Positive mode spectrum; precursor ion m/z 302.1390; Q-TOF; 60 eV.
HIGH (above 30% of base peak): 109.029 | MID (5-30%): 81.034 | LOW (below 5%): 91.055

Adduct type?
[M+H]+
Can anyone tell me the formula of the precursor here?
C17H20NO4+
Propose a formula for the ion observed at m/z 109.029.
C6H5O2+
Neutral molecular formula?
C17H19NO4
Proposed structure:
COC(=O)CCN(C(=O)c1coc(C)c1)c1ccccc1C
